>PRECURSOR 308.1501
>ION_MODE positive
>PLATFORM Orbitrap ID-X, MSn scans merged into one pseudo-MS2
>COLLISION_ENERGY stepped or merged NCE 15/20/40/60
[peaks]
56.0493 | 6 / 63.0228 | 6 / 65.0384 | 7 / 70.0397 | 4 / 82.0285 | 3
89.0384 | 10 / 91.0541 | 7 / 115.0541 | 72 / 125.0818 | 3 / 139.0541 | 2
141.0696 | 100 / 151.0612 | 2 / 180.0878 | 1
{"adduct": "[M+H]+", "neutral_mass": "307.1433", "formula": "C17H17N5O", "precursor_ion": "C17H18N5O+", "diagnostic_ions": "91.0541 = benzyl/tropylium", "rdbe": "12", "groups": "urea, benzene ring", "smiles": "O=C(NCc1cccc2ccccc12)N1CC(n2nccn2)C1"}
